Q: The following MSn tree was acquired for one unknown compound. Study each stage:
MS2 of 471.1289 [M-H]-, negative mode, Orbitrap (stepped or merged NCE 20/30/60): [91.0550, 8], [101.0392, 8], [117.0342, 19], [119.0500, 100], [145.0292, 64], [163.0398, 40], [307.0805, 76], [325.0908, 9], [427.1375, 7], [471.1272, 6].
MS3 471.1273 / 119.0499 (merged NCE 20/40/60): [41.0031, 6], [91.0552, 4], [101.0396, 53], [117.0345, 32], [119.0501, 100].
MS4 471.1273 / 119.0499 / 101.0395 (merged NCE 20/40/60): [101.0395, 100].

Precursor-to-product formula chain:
C24H23O10-, minus C16H16O9 gives C8H7O-, minus H2O gives C8H5-
What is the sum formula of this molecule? C24H24O10. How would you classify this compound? Lipids and lipid-like molecules > Fatty Acyls > Fatty acyl glycosides. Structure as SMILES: O=C(C=Cc1ccc(O)cc1)OCC1OC(OC(=Cc2ccccc2)C(=O)O)C(O)C(O)C1O.
